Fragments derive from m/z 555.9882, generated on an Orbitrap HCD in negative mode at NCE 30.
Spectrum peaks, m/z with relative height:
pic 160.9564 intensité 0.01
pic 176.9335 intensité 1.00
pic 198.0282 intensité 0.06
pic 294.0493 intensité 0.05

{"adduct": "[M+Cl]-", "candidate_formulas": "C15H15F4N3O9S2 (+0.4 ppm), C20H16Cl2F3N3O4S (-0.5 ppm), C18H9F2N7O8S (-2.6 ppm); 287 CHNOPSFCl formulas within 5 ppm", "formula": "C20H16Cl2F3N3O4S", "class": "Azoles / Triazoles", "smiles": "OCC1OC(Sc2ccc(Cl)c(Cl)c2)C(O)C(n2cc(-c3cc(F)c(F)c(F)c3)nn2)C1O"}
